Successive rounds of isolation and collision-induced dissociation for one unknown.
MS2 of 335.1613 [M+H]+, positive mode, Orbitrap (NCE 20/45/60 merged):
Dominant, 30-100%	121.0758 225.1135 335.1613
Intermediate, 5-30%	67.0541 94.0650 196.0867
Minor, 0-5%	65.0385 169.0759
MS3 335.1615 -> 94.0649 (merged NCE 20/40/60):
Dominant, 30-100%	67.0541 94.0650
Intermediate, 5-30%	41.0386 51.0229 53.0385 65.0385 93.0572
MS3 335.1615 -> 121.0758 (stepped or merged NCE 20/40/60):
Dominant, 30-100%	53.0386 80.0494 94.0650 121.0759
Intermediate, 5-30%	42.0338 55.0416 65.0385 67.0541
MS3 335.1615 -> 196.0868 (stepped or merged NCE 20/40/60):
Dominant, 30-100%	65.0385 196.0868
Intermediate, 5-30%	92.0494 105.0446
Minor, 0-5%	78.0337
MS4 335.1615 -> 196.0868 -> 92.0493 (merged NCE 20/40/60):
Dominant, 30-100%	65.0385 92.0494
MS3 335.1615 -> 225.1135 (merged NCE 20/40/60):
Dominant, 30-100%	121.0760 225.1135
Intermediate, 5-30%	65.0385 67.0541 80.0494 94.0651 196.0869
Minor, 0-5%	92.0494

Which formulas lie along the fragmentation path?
C18H19N6O+ -(C11H10N4O)-> C7H9N2+
C18H19N6O+ -(C6H9N3O)-> C12H10N3+
C18H19N6O+ -(C5H6N2O)-> C13H13N4+
What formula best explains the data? C18H18N6O. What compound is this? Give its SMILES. C1CCc2nc(-c3cccnc3)nc(NCc3nc(C4CC4)no3)c21.
